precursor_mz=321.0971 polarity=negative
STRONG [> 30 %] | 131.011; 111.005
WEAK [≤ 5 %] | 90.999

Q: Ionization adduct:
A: [M-H]-
Q: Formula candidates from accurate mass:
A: C15H13F3N4O (+0.7 ppm), C13H18N6S2 (+2.9 ppm), C9H16ClFN8O2 (-7.8 ppm); 67 CHNOPSFCl formulas within 10 ppm
Q: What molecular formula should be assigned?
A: C15H13F3N4O
Q: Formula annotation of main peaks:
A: 131.011 C6H2F3-; 111.005 C6HF2-
Q: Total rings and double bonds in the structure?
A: 10
Q: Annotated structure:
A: O=C(Nc1cncnc1N1CCCC1)c1ccc(F)c(F)c1F
Q: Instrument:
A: Bruker timsTOF Pro 2
Q: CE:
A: 40 eV
Q: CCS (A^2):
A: 169.9
